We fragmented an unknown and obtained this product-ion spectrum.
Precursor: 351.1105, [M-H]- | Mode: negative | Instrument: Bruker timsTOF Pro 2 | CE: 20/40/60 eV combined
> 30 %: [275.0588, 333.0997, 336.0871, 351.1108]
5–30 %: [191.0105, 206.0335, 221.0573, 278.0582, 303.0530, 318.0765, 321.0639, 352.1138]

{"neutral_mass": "352.1172", "precursor_ion": "C18H15N4O4-", "fragments": "336.0871 C17H12N4O4-, 333.0997 C18H13N4O3-, 321.0639 C16H9N4O4-, 303.0530 C16H7N4O3-, 275.0588 C15H7N4O2-", "neutral_losses": "CH3 (a methyl radical) to 336.0871; H2O (water) to 333.0997", "formula": "C18H16N4O4", "rdbe": "13", "groups": "amide; methoxy; benzene ring", "smiles": "COc1cc(NC(=O)c2cnc3ccccc3n2)c(C(N)=O)cc1OC"}
